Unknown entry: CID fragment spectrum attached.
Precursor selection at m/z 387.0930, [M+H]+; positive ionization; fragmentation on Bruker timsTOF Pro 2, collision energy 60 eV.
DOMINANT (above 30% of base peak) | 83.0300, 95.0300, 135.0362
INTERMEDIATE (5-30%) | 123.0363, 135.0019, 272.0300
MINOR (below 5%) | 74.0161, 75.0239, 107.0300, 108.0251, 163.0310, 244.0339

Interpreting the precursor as [M+H]+ gives M = 387.0930 - 1.0073, i.e. 386.0857 Da.
10 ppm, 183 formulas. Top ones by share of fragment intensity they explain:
C11H15FN10OS2 +0.4 ppm, 100%
C13H18F3N2O6P +0.7 ppm, 100%
C13H10F4N8O2 -1.5 ppm, 100%
C18H15FN4O3S +2.2 ppm, 100%
C18H15FN4O3S and C13H10F4N8O2 tie on the fragments. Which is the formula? C18H15FN4O3S (+2.2 ppm, RDBE 13).
Key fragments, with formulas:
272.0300 C13H7FN3OS+, loss of C5H9NO2
95.0300 C6H4F+, loss of C12H12N4O3S
Spectrum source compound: O=C(O)C1CCCN1C(=O)c1nc(-c2cccs2)n(-c2ccc(F)cc2)n1, C18H15FN4O3S.
Be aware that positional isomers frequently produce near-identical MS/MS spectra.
